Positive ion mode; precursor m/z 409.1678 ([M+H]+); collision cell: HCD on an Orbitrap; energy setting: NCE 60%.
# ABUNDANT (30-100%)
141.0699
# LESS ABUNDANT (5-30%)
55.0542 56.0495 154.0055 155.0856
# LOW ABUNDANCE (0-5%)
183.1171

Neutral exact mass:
408.1605
Which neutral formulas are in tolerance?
C24H25ClN2O2 (+0.2 ppm), C10H24F3N8O4P (-1.2 ppm), C13H23F2N8O3P (+1.6 ppm); 77 CHNOPSFCl formulas within 5 ppm
What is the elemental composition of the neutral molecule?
C24H25ClN2O2
Main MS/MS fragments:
183.1171 C14H15+; 154.0055 C7H5ClNO+; 141.0699 C11H9+; 56.0495 C3H6N+; 55.0542 C4H7+
What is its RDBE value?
13
Chemical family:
Naphthalenes
Q: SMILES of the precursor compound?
CC(C)(Cc1ccc2ccccc2c1)NCC(O)COc1cccc(Cl)c1C#N
